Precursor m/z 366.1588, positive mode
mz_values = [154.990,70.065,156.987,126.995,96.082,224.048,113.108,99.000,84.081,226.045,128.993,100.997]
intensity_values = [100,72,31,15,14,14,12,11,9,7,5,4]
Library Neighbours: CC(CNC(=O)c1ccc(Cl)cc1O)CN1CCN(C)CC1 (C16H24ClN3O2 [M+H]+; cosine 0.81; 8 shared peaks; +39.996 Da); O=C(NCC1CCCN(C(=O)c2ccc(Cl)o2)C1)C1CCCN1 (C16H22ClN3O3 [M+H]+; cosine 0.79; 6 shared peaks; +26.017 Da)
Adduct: [M+H]+
Candidate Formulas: C16H23N5O3S (-1.7 ppm), C18H24ClN3O3 (+2.5 ppm), C13H24FN5O4S (-4.9 ppm), C13H24ClF4N3O2 (+6.0 ppm), C11H20F5N5O3 (+7.9 ppm); 72 CHNOPSFCl formulas within 10 ppm
Formula: C18H24ClN3O3
Diagnostic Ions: 84.081 = tetrahydropyridinium (piperidine type), 70.065 = pyrrolinium (proline/pyrrolidine immonium)
Smiles: Oc1ccc(Cl)cc1C(=O)NC1CCN(CC(=O)N2CCCC2)CC1
Instrument: Bruker timsTOF Pro 2
Collision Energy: 60 eV
Ccs: 197.1
